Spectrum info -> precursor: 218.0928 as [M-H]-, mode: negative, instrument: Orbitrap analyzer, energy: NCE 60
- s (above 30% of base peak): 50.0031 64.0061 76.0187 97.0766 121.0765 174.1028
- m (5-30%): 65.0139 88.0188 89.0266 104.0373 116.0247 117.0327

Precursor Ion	C11H12N3O2-
Fragments	174.1028 C10H12N3-, 117.0327 C6H3N3-, 116.0247 C6H2N3-
Formula	C11H13N3O2
Rdbe	7
Smiles	CC(C)Cn1ncc2cc(C(=O)O)cnc21
